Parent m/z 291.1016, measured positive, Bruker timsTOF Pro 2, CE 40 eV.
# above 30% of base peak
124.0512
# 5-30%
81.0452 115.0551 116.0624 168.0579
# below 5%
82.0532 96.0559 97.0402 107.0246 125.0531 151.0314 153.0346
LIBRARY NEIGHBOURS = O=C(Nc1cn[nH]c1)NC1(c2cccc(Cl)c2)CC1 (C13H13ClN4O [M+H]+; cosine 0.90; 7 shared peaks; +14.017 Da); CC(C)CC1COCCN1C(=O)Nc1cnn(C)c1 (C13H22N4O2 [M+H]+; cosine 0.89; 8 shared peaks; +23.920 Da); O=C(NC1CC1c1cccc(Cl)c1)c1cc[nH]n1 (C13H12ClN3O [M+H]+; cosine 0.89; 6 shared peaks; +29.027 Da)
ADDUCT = [M+H]+
CANDIDATE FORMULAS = C14H15ClN4O (+3.0 ppm), C14H14F4O2 (+4.6 ppm), C8H16F2N2O7 (+6.1 ppm), C12H19FN2OS2 (+7.0 ppm); 46 CHNOPSFCl formulas within 10 ppm
FORMULA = C14H15ClN4O
SMILES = Cn1cc(NC(=O)NC2(c3cccc(Cl)c3)CC2)cn1
